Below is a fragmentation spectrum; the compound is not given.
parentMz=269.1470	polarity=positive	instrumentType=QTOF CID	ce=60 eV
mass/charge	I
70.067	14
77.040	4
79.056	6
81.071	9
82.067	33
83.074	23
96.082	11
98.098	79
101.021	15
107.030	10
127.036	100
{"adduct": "[M+H]+", "formula": "C14H18F2N2O", "smiles": "CC1NCCCC1NC(=O)Cc1cccc(F)c1F"}
